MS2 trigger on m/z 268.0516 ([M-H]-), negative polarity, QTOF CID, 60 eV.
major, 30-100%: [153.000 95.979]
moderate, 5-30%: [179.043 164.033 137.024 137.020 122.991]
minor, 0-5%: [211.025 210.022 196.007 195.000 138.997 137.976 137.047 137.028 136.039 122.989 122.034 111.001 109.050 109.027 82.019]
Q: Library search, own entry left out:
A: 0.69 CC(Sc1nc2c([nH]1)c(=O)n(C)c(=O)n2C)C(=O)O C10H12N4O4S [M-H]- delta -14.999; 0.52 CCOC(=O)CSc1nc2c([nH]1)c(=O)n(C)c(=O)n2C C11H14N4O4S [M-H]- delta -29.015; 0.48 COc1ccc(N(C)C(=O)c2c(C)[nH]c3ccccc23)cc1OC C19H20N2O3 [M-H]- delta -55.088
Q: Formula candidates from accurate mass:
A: C9H11N5O3S (+2.3 ppm), C7H16N3O4PS (-3.9 ppm), C10H4FN9 (+5.6 ppm); 28 CHNOPSFCl formulas within 10 ppm
Q: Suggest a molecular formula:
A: C9H11N5O3S
Q: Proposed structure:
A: Cn1c(=O)c2[nH]c(SCC(N)=O)nc2n(C)c1=O
Q: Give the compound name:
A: 2-[(1,3-dimethyl-2,6-dioxo-2,3,6,7-tetrahydro-1H-purin-8-yl)sulfanyl]acetamide
